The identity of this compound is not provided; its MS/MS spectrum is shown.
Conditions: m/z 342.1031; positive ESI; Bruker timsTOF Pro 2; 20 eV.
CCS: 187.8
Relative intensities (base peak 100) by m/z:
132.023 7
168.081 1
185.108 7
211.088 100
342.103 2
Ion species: [M+H]+
Formula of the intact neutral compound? C16H15N5O2S
Identify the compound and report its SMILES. c1(OC)nnc(NC(=O)NC(c2ccccc2)c2ccncc2)s1
Name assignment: 3-(5-methoxy-1,3,4-thiadiazol-2-yl)-1-[phenyl(pyridin-4-yl)methyl]urea
